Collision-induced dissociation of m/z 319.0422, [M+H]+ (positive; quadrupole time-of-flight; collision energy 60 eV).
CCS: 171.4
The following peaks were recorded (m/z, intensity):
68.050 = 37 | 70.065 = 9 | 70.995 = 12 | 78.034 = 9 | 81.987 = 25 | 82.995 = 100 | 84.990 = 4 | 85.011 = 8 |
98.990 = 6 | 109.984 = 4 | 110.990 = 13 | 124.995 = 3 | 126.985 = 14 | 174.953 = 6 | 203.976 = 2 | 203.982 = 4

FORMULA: C11H14N2O5S2
SMILES: c1(S(=O)(=O)NC)csc(C(=O)N2CCCC2C(=O)O)c1
